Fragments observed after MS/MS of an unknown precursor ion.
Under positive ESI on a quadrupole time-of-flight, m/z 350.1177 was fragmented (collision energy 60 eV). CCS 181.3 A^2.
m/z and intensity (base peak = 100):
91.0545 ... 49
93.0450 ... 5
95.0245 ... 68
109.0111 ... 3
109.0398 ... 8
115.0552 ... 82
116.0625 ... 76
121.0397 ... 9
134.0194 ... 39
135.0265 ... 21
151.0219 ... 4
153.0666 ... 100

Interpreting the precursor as [M+H]+ gives M = 350.1177 - 1.0073, i.e. 349.1104 Da.
Of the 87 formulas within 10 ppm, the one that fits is C16H19N3O4S (+2.3 ppm, RDBE 9).
Can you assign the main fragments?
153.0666 C7H9N2O2+, loss of C9H11NO2S
135.0265 C8H7S+, loss of C8H13N3O4
121.0397 C6H5N2O+, loss of C10H15NO3S
116.0625 C9H8+, loss of C7H12N3O4S
115.0552 C9H7+, loss of C7H13N3O4S
109.0398 C5H5N2O+, loss of C11H15NO3S
95.0245 C4H3N2O+, loss of C12H17NO3S
93.0450 C5H5N2+, loss of C11H15NO4S
91.0545 C7H7+, loss of C9H13N3O4S; benzyl/tropylium
Likely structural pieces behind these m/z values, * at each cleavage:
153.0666 *C(=O)c1ccn(CCOC)n1
121.0397 *CCn1ccc(C(*)=O)n1
95.0245 *C(=O)c1ccn(*)n1
93.0450 *CCn1ccc(*)n1
The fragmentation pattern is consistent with COCCn1ccc(C(=O)NC2CCS(=O)(=O)c3ccccc32)n1, formula C16H19N3O4S.
